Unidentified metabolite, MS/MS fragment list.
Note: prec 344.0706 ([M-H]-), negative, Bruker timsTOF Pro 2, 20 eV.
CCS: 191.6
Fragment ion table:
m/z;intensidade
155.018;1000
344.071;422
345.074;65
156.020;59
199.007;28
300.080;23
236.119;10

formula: C16H15N3O4S
smiles: Cc1cc(S(=O)(=O)Nc2ccc3c(C)n[nH]c3c2)ccc1C(=O)O
